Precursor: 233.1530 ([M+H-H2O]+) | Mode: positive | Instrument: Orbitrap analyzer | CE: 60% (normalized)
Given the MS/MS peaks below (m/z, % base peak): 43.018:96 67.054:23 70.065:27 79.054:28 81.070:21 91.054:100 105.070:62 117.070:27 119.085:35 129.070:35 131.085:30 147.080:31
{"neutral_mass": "250.1569", "precursor_ion": "C15H21O2+", "fragments": "105.070 C8H9+, 91.054 C7H7+, 43.018 C2H3O+", "formula": "C15H22O3", "rdbe": "5", "class": "Prenol lipids / Sesquiterpenoids", "np_class": "Terpenoids / Sesquiterpenoids", "groups": "ketone, alcohol", "name": "Aerugidiol", "smiles": "CC1=CC(=O)C(=C(C)C)CC2C(C)(O)CCC12O", "main_genus": "Curcuma"}
